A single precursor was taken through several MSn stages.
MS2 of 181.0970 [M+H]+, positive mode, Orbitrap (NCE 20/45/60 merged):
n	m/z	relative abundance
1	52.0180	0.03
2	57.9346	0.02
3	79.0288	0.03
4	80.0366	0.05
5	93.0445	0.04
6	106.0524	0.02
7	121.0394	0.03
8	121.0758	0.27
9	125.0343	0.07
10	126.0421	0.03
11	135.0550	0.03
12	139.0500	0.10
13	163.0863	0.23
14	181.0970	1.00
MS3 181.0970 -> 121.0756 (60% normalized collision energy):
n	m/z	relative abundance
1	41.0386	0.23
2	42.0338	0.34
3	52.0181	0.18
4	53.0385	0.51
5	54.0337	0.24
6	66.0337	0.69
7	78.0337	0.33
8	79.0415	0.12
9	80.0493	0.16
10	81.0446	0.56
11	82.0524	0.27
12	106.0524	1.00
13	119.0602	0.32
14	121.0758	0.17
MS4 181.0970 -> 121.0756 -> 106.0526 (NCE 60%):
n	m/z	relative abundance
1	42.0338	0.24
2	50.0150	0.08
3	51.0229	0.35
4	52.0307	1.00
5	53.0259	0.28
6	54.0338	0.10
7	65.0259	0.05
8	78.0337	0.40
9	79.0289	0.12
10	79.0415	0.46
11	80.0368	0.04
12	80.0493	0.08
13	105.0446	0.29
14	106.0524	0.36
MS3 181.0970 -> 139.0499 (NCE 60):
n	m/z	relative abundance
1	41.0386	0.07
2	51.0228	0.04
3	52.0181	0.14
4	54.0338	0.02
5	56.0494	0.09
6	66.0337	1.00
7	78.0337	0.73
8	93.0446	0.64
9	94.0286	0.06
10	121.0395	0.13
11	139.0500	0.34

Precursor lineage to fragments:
C9H13N2O2+ -(C2H4O2)-> C7H9N2+ -(CH3)-> C6H6N2+
C9H13N2O2+ -(C3H6)-> C6H7N2O2+
Best-fit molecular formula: C9H12N2O2
Enter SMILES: CC1CCCc2ncc(C(=O)O)n21
